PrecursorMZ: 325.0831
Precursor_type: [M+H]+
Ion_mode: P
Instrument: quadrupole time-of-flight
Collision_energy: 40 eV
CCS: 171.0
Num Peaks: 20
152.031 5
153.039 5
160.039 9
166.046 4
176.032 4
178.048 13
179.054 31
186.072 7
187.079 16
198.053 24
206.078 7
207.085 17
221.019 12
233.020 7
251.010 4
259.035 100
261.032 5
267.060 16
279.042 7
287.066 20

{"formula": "C12H15F3N2O3S", "precursor_ion": "C12H16F3N2O3S+", "fragments": "287.066 C12H13F2N2O2S+, 267.060 C12H12FN2O2S+, 259.035 C10H9F2N2O2S+, 221.019 C7H7F2N2O2S+, 198.053 C10H7F3N+", "smiles": "NS(=O)(=O)c1ccc(NCC2(O)CCC2)c(C(F)(F)F)c1", "name": "4-{[(1-hydroxycyclobutyl)methyl]amino}-3-(trifluoromethyl)benzene-1-sulfonamide"}
